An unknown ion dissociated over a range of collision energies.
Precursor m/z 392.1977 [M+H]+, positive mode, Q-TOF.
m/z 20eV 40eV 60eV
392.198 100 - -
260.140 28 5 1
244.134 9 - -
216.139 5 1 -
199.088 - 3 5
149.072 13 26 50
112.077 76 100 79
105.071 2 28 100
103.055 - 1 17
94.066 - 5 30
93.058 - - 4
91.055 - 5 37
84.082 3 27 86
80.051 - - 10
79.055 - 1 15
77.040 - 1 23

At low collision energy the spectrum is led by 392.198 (C23H26N3O3+); at high energy, 105.071 (C8H9+) takes over.
- Best-fit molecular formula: C23H25N3O3
- Report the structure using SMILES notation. Cc1nc2ccc(NC(=O)C3CCN(C(=O)CCc4ccccc4)CC3)cc2o1
